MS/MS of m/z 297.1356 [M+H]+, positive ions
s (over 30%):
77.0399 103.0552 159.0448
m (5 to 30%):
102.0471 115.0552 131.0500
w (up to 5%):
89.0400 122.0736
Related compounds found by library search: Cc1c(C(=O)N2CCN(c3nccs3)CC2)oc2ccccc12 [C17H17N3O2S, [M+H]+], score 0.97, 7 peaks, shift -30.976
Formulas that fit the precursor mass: C16H16N4O2 (+3.4 ppm), C12H24O6S (-3.5 ppm), C8H21ClN8S (-5.1 ppm), C11H17ClN8 (+6.3 ppm); 29 CHNOPSFCl formulas within 10 ppm
Identify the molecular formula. C16H16N4O2
Precursor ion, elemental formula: C16H17N4O2+
Which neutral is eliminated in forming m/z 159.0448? C6H10N4
Which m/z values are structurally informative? 77.0399 = phenyl
In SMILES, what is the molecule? Cc1c(C(=O)NCc2nncn2C2CC2)oc2ccccc12
Which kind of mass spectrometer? Bruker timsTOF Pro 2
Which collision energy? 60 eV
Collision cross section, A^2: 173.9
